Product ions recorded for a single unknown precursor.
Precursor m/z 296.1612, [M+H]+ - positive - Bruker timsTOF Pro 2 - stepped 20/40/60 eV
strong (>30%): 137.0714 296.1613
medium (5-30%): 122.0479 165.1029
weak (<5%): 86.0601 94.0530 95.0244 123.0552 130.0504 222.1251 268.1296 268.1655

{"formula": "C14H21N3O4", "groups": "carboxylic acid; amide; morpholine; pyrazole", "smiles": "CCn1nc(C(C)C)cc1C(=O)N1CCOC(C(=O)O)C1"}
